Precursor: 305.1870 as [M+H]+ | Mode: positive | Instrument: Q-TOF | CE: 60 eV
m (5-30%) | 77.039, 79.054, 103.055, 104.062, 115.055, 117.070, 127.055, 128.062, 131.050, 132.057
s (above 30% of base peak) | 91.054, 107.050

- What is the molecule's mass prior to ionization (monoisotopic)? 304.1787
- Possible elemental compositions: C14H25FN2O4 (-0.4 ppm), C17H24N2O3 (+3.4 ppm), C15H26F2N2S (+4.1 ppm), C10H21FN8O2 (+8.5 ppm); 17 CHNOPSFCl formulas within 10 ppm
- Molecular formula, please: C17H24N2O3
- Peak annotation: 132.057 C9H8O+; 131.050 C9H7O+; 107.050 C7H7O+; 91.054 C7H7+; 77.039 C6H5+
- Diagnostic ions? 91.054 = benzyl/tropylium; 77.039 = phenyl
- Name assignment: 2-{1-[(2-cyclopropoxyphenyl)methyl]-3-hydroxypiperidin-3-yl}acetamide
- Can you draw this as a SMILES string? C1(Oc2ccccc2CN2CCCC(O)(CC(N)=O)C2)CC1
